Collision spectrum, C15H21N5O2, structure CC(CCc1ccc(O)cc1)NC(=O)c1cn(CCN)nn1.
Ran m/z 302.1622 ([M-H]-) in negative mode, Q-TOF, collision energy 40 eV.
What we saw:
[190.088, 3] <C11H12NO2->, [164.108, 100] <C10H14NO->, [119.051, 20] <C8H7O->, [106.043, 38] <C5H4N3->, [83.061, 2], [81.046, 6] <C4H5N2->.
CCS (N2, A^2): 169.2
